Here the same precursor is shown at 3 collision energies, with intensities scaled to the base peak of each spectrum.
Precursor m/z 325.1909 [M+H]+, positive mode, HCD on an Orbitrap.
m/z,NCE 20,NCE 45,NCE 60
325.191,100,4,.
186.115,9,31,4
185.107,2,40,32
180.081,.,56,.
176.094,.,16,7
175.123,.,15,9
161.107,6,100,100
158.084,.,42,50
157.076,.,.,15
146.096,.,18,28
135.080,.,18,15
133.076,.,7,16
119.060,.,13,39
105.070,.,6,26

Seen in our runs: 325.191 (C20H25N2O2+) tops the low-energy scan, 161.107 (C10H13N2+) tops the high-energy scan.
Q: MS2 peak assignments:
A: 186.115 C12H14N2+, 185.107 C12H13N2+, 176.094 C10H12N2O+, 175.123 C11H15N2+, 161.107 C10H13N2+, 158.084 C10H10N2+, 157.076 C10H9N2+, 146.096 C10H12N+
Q: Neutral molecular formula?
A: C20H24N2O2
Q: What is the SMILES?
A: Cc1cccc(OCC(=O)Nc2ccccc2N2CCCC2)c1C
Q: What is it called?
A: 2-(2,3-dimethylphenoxy)-N-(2-pyrrolidin-1-ylphenyl)acetamide
